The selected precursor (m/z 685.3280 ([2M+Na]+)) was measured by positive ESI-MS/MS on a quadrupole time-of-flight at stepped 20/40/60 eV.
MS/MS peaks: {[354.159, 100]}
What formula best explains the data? C18H22FN3O2.
